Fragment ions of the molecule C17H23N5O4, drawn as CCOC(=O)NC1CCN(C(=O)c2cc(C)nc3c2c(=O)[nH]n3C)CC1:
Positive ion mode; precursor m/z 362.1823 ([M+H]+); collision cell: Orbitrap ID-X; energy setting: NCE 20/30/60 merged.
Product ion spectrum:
mz,intensity,formula
106.053,9,C6H6N2+
107.060,20,C6H7N2+
134.071,24,C7H8N3+
149.059,6,C7H7N3O+
162.066,15,C8H8N3O+
164.082,22,C8H10N3O+
180.077,48,
190.061,10,C9H8N3O2+
208.072,34,
219.088,27,C10H11N4O2+
316.140,100,C15H18N5O3+
362.182,8,C17H24N5O4+
